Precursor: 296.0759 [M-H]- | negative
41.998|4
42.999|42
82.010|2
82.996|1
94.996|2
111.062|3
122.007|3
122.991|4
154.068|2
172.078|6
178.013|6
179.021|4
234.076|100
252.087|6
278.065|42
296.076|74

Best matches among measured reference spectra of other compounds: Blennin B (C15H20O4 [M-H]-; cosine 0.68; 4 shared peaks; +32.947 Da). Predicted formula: C12H16BNO5S. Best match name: Vaborbactam. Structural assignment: O=C(O)CC1CCC(NC(=O)Cc2cccs2)B(O)O1. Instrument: Orbitrap ID-X. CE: stepped or merged NCE 20/30/60.
